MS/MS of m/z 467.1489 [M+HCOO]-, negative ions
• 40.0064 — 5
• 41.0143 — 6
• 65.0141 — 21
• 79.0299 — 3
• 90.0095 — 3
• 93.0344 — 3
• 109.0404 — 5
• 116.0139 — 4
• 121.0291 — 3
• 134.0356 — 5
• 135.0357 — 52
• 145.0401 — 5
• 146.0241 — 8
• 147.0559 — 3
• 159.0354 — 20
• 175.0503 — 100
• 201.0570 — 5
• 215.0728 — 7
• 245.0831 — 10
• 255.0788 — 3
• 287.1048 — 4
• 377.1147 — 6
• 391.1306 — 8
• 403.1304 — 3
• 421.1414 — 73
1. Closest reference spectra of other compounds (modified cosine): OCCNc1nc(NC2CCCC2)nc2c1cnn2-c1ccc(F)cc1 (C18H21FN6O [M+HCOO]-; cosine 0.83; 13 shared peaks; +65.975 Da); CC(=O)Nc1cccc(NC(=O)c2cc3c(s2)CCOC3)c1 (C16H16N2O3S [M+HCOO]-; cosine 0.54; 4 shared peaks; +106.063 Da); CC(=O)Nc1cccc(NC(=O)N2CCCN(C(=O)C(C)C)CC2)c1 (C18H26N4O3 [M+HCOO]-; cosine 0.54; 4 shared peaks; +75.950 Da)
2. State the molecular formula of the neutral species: C21H19FN6O3
3. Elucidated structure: OCCNc1nc(NCc2ccc3c(c2)OCO3)nc2c1cnn2-c1ccc(F)cc1
4. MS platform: Orbitrap ID-X, MSn scans merged into one pseudo-MS2
5. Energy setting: NCE 15/20/40/60 merged
